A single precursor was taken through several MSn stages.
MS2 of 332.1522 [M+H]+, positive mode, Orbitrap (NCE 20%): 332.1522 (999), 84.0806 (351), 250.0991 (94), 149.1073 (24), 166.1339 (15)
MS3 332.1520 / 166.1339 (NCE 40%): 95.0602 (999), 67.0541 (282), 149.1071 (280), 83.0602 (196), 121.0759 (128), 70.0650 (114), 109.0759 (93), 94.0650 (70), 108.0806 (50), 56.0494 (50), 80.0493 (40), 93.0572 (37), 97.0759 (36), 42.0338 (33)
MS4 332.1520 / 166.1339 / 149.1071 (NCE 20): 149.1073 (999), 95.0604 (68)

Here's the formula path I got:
C18H23ClN3O+, minus C9H7ClO gives C9H16N3+, minus H3N gives C9H13N2+
Write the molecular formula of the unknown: C18H22ClN3O
Structure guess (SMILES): c1(C2CCCCN2C(=O)CCc2cccc(Cl)c2)ccnn1C
